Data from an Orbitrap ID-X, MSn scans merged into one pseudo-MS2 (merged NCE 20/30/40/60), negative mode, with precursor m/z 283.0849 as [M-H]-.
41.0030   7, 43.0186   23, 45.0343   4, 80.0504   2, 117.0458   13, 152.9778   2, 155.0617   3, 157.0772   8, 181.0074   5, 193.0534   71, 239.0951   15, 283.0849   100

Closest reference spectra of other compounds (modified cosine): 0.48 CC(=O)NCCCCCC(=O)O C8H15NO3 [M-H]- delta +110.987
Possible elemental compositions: C12H17N2O4P (-1.5 ppm), C13H17ClN2O3 (-2.1 ppm), C8H14F2N4O5 (-3.7 ppm); 13 CHNOPSFCl formulas within 5 ppm
Identify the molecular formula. C13H17ClN2O3
Structure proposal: c1nc(N2CCCC(OCC)C2)c(Cl)cc1C(=O)O
